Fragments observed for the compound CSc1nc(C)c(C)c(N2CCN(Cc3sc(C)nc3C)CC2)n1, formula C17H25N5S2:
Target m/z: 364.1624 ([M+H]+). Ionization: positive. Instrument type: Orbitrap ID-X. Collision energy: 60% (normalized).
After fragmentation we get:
> 30 %: [126.0366 [C6H8NS+]]
5–30 %: [85.0102, 169.0790 [C8H13N2S+], 196.0898 [C9H14N3S+], 210.1055 [C10H16N3S+]]
≤ 5 %: [44.9791 [CHS+], 155.0630 [C7H11N2S+], 182.0740 [C8H12N3S+], 239.1320 [C11H19N4S+]]
